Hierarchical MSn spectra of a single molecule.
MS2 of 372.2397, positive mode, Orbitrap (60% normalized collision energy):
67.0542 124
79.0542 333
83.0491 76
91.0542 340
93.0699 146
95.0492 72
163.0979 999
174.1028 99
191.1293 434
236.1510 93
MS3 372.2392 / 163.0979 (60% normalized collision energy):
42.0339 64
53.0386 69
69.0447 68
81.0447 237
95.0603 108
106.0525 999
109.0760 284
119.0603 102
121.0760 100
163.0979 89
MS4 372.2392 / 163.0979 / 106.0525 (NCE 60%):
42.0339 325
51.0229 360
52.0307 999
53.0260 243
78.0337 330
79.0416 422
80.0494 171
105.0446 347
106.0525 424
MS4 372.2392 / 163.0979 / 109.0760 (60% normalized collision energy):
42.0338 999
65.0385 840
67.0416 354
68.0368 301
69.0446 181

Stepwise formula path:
C20H30N5O2+, minus C12H19NO2 gives C8H11N4+, minus C2H5N2 gives C6H6N2+
C20H30N5O2+, minus C12H19NO2 gives C8H11N4+, minus C2H2N2 gives C6H9N2+
Question: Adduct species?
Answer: [M+H]+
Question: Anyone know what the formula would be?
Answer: C20H29N5O2
Question: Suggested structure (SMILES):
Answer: Cc1nc(C(=O)N2CC=CCC23CCOCC3)nc(N2CCC(N)C2)c1C
